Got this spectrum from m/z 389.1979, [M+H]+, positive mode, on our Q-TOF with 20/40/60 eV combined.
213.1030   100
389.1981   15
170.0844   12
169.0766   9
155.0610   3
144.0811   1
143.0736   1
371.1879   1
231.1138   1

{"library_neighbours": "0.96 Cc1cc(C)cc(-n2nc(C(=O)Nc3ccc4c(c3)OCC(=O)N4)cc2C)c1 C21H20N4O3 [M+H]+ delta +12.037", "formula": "C23H24N4O2", "precursor_ion": "C23H25N4O2+", "groups": "amide, lactam, benzene ring, pyrazole", "smiles": "Cc1cc(C)cc(-n2nc(C(=O)Nc3ccc4c(c3)C(=O)N(C)CC4)cc2C)c1"}
